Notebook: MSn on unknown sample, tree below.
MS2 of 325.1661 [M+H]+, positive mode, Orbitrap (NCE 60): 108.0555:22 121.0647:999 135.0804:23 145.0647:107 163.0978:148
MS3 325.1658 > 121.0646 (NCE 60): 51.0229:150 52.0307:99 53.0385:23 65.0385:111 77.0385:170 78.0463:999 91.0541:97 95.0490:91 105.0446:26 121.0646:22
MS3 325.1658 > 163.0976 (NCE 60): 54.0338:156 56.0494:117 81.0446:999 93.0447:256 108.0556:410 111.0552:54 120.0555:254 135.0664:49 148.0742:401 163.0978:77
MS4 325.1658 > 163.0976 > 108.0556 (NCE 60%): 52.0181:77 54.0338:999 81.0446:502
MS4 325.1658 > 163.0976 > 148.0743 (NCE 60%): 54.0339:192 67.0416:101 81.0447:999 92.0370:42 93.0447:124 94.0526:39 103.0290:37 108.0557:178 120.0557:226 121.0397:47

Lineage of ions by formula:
C18H21N4O2+ -(C10H12N4O)-> C8H9O+
C18H21N4O2+ -(C10H10O2)-> C8H11N4+ -(C3H5N)-> C5H6N3+
C18H21N4O2+ -(C10H10O2)-> C8H11N4+ -(CH3)-> C7H8N4+
Question: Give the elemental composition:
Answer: C18H20N4O2
Question: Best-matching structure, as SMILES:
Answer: C(=O)(CCc1ccc(OC)cc1)Nc1cccn2nc(CC)nc12
Question: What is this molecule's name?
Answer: N-{2-ETHYL-[1,2,4]TRIAZOLO[1,5-A]PYRIDIN-8-YL}-3-(4-METHOXYPHENYL)PROPANAMIDE
